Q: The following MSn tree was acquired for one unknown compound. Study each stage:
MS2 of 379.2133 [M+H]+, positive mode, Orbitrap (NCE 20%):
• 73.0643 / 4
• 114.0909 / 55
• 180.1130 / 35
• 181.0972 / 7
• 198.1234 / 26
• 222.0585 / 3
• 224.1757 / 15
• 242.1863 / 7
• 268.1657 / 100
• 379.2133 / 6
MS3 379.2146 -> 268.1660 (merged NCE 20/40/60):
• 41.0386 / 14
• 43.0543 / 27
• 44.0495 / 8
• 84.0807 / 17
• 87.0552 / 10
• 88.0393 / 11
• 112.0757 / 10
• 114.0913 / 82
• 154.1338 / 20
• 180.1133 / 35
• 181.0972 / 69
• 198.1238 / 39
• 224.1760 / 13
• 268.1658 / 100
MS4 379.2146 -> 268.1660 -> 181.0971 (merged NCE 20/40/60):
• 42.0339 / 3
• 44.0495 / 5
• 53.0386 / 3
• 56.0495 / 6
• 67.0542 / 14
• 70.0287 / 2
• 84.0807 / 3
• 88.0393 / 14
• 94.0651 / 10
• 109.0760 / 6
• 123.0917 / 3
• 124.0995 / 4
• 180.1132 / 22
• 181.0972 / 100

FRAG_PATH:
C19H28FN4O3+ -(C6H6FN)-> C13H22N3O3+ -(C4H9NO)-> C9H13N2O2+
formula: C19H27FN4O3
smiles: CC(C)C(=O)NCCNC(=O)C1CCCN(C(=O)Nc2ccccc2F)C1
